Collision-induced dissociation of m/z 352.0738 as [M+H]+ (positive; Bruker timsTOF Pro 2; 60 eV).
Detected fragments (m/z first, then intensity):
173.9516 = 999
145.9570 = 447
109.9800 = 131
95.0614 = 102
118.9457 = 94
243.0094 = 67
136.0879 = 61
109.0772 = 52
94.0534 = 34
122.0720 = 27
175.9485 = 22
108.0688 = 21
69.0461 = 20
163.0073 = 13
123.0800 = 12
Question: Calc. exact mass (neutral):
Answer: 351.0654
Question: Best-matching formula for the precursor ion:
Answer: C15H16Cl2N5O+
Question: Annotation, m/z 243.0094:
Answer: C10H9Cl2N2O+
Question: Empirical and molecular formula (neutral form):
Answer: C15H15Cl2N5O
Question: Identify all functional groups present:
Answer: amide, aniline nitrogen, pyridine, piperazine, pyrimidine, aryl chloride
Question: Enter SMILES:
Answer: Cc1nccc(N2CCN(C(=O)c3c(Cl)cncc3Cl)CC2)n1
